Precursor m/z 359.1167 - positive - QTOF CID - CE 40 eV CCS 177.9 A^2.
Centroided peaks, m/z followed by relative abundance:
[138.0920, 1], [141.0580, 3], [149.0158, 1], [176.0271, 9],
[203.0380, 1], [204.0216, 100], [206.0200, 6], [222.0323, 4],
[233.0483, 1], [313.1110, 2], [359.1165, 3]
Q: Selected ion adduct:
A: [M+H]+
Q: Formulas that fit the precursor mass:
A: C19H19ClN2O3 (+2.8 ppm), C19H22Cl2F2 (+7.7 ppm), C12H24ClFN4OS2 (+8.4 ppm); 105 CHNOPSFCl formulas within 10 ppm
Q: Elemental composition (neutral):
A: C19H19ClN2O3
Q: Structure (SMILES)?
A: Cc1ccc2cc(Cl)cc(C(=O)N3CC4CCC3C(C(=O)O)C4)c2n1
